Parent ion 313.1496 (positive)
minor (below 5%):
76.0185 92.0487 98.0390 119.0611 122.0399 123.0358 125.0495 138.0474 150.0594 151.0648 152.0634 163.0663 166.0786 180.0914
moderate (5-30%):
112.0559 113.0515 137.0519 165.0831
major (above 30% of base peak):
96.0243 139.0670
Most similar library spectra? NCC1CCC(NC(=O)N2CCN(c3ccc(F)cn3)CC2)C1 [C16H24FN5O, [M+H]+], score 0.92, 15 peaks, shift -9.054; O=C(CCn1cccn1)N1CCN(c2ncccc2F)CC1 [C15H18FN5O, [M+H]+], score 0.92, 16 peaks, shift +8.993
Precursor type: [M+H]+
Anyone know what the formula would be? C14H21FN4OS
Structure, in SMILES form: CSCCC(N)C(=O)N1CCN(c2ccc(F)cn2)CC1
Instrument: Bruker timsTOF Pro 2
Collision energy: 60 eV
Collision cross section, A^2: 173.4
